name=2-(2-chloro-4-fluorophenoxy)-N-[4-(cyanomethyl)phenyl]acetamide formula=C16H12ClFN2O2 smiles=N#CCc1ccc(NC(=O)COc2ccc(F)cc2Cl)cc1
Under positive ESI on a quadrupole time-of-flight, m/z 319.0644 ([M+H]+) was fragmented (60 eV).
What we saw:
{77.0384, 0.18} C6H5+, {78.0464, 0.28} C6H6+, {89.0388, 0.19} C7H5+, {91.0549, 1.00}, {95.0297, 0.27} C6H4F+, {103.0550, 0.43}, {104.0500, 0.63} C7H6N+, {104.0623, 0.80}, {105.0575, 0.43} C7H7N+, {116.0499, 0.63} C8H6N+, {128.9904, 0.35} C6H3ClF+, {130.0656, 0.40} C9H8N+, {133.0527, 0.91}, {145.0767, 0.19}, {146.0606, 0.40} C9H8NO+
